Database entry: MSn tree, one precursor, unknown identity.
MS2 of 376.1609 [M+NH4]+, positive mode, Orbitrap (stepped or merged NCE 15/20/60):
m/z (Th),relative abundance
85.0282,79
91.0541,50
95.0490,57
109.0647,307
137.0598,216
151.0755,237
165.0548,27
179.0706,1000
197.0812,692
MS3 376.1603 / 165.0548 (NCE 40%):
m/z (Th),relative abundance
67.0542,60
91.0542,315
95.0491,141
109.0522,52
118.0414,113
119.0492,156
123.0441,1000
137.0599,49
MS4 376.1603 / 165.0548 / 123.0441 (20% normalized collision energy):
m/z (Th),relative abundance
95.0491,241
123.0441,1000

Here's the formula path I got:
C16H26NO9+, minus C7H17NO6 gives C9H9O3+, minus C2H2O gives C7H7O2+
{"formula": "C16H22O9", "class": "Organic oxygen compounds > Organooxygen compounds > Carbohydrates and carbohydrate conjugates", "smiles": "COc1c(CCC(=O)O)cccc1OC1OC(CO)C(O)C(O)C1O"}
